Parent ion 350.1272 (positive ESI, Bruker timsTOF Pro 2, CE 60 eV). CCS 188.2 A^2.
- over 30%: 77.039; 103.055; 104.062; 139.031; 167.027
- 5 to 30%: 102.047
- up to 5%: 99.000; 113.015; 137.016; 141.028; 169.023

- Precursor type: [M+H]+
- Monoisotopic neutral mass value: 349.1193
- Looking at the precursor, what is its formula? C17H21ClN3O3+
- Assign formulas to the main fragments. 167.027 C9H8ClO+; 139.031 C8H8Cl+; 104.062 C8H8+; 103.055 C8H7+; 77.039 C6H5+
- What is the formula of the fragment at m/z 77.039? C6H5+
- Loss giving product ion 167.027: C8H13N3O2
- Marker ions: 77.039 = phenyl
- Proposed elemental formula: C17H20ClN3O3
- How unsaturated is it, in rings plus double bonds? 9
- Functional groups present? amide; benzene ring; aryl chloride
- Annotated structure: Cc1cc(Cl)c(C(=O)NCc2nnc(C3CCCOC3)o2)cc1C
- Can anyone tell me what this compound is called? 2-chloro-4,5-dimethyl-N-{[5-(oxan-3-yl)-1,3,4-oxadiazol-2-yl]methyl}benzamide
